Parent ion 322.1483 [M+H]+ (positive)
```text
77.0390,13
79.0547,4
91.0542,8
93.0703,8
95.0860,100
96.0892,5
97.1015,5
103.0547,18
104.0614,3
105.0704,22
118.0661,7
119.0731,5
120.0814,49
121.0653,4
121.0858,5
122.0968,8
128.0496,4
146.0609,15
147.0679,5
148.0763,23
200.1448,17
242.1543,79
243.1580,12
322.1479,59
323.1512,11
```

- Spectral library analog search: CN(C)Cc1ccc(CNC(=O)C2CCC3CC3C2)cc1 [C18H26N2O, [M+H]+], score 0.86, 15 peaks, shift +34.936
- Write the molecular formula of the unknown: C17H23NO3S
- Which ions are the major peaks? 242.1543 C16H20NO+, 120.0814 C8H10N+, 95.0860 C7H11+
- Annotated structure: O=C(CC1=CCCCC1)Nc1cccc(CS(C)(=O)=O)c1C
- Which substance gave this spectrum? 2-(cyclohex-1-en-1-yl)-N-[3-(methanesulfonylmethyl)-2-methylphenyl]acetamide
- Instrument: Bruker timsTOF Pro 2
- Collision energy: 20/40/60 eV combined
- CCS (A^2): 176.3
